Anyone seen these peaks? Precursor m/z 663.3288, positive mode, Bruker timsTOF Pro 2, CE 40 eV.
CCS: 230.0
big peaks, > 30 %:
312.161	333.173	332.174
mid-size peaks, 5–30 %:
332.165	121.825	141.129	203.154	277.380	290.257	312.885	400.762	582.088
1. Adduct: [2M+H]+
2. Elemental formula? C16H23F2NO4
3. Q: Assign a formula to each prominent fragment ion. 312.161 C16H23FNO4+; 141.129 C9H17O+
4. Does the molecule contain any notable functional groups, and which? carboxylic acid, amide, piperidine
5. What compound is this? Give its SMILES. CC(F)(F)C1(C(=O)N2CCC(C3CCC(C(=O)O)O3)CC2)CC1
